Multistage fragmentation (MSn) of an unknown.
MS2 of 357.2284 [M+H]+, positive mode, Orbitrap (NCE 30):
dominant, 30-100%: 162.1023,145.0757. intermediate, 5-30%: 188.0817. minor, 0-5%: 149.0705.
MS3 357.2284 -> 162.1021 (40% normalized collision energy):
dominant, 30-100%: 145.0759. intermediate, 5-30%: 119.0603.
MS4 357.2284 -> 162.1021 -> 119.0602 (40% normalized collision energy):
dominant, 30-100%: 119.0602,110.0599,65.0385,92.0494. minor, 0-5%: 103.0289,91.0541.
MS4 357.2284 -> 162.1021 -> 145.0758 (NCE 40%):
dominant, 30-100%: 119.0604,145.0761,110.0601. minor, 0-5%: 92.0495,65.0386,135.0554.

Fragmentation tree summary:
C20H29N4O2+ -(C11H17NO2)-> C9H12N3+ -(C2H5N)-> C7H7N2+
C20H29N4O2+ -(C11H17NO2)-> C9H12N3+ -(H3N)-> C9H9N2+
Formula: C20H28N4O2
Smiles: Cc1ccc2nc(CNC(=O)NC3CCC4(CCOCC4)CC3)cn2c1
